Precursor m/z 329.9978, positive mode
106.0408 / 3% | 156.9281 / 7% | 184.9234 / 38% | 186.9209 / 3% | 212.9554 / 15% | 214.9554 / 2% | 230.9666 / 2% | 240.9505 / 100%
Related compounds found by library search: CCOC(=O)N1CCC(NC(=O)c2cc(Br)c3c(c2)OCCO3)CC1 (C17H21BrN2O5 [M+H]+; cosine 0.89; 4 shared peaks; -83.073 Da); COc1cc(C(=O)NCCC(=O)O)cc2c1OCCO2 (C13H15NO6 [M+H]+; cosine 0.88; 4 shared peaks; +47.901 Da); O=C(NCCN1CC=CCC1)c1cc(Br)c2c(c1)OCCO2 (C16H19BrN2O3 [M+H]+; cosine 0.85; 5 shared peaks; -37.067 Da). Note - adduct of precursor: [M+H]+. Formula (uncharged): C12H12BrNO5. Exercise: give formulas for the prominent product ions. 240.9505 C9H6BrO3+; 212.9554 C8H6BrO2+; 184.9234 C6H2BrO2+. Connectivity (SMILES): c12cc(C(=O)NC(C)C(=O)O)cc(Br)c1OCCO2. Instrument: Bruker timsTOF Pro 2. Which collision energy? 40 eV. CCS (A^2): 164.1.
